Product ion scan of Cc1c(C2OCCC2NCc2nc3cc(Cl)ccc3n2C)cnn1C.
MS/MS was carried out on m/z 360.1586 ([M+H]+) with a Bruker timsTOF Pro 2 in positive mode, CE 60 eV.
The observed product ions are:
MAJOR, >30%: [109.0772,179.0379]
MODERATE, 5-30%: [99.0012,102.0353,116.0500,117.0577,126.0116,137.0033,143.0610,144.0687,164.0164,167.0377]
MINOR, <5%: [150.0112,150.1029]
